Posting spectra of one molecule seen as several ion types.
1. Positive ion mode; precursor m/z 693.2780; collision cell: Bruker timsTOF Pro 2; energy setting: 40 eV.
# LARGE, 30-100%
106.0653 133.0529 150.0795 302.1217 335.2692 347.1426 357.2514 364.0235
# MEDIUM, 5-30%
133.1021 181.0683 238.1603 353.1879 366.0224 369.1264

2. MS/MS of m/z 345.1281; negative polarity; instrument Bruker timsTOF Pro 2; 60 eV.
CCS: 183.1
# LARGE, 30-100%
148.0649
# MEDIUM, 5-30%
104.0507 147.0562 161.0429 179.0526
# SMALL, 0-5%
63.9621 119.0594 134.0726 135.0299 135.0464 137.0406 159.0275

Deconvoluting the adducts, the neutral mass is 346.1354 from 693.2780 as [2M+H]+; 346.1354 from 345.1281 as [M-H]-.
formula	C18H22N2O3S
fragments	from the [M-H]- precursor, 179.0526 C10H11OS-; 148.0649 C8H8N2O-; 147.0562 C8H7N2O-; 104.0507 C7H6N-; 63.9621 O2S-
smiles	CCc1cccc(CC)c1S(=O)(=O)Nc1ccc(CC(N)=O)cc1
